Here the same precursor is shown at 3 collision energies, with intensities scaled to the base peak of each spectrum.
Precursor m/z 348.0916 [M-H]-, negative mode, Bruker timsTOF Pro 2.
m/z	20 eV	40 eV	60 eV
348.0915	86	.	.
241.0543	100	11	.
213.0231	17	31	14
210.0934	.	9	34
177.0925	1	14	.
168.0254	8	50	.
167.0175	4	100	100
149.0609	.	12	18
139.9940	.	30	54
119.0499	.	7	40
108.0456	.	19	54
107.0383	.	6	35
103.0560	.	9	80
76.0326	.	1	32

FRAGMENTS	213.0231 C9H9O4S-; 168.0254 C8H8O2S-; 167.0175 C8H7O2S-; 149.0609 C9H9O2-; 139.9940 C6H4O2S-; 119.0499 C8H7O-; 108.0456 C6H6NO-; 107.0383 C6H5NO-
FORMULA	C17H19NO5S
SMILES	CCOc1ccccc1NS(=O)(=O)c1ccc(CCC(=O)O)cc1
NAME	3-{4-[(2-ethoxyphenyl)sulfamoyl]phenyl}propanoic acid
